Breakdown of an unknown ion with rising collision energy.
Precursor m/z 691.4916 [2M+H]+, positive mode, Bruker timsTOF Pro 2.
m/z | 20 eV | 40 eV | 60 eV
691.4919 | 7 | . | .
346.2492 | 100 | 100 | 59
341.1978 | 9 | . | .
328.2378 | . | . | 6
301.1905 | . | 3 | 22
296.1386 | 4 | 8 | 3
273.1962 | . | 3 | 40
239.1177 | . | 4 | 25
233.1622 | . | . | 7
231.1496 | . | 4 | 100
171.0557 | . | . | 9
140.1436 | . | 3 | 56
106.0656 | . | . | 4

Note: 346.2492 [C20H32N3O2+] is the top peak at low CE, replaced by 231.1496 [C14H19N2O+] once the energy is high.
Can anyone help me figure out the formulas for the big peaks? 346.2492 C20H32N3O2+; 301.1905 C18H25N2O2+; 273.1962 C17H25N2O+; 239.1177 C15H15N2O+; 231.1496 C14H19N2O+; 140.1436 C9H18N+. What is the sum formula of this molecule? C20H31N3O2. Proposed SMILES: c1cc(NC2CCCN(CC(C)(C)C)C2=O)ccc1CC(=O)N(C)C. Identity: 2-(4-{[1-(2,2-dimethylpropyl)-2-oxopiperidin-3-yl]amino}phenyl)-N,N-dimethylacetamide.
